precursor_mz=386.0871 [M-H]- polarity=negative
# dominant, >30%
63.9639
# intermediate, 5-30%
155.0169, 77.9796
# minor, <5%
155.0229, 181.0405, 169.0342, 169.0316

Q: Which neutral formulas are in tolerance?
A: C20H18FNO4S (+0.8 ppm), C13H13ClF3N9 (+2.4 ppm), C15H13N7O6 (+4.3 ppm), C9H19F5N5O2PS (+6.9 ppm); 146 CHNOPSFCl formulas within 10 ppm
Q: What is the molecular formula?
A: C20H18FNO4S
Q: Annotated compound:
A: 5-(2-fluorophenyl)-N-(2-phenylmethanesulfonylethyl)furan-2-carboxamide
Q: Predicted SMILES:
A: O=C(NCCS(=O)(=O)Cc1ccccc1)c1ccc(-c2ccccc2F)o1
Q: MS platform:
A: Bruker timsTOF Pro 2
Q: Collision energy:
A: 40 eV
Q: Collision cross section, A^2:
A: 189.7
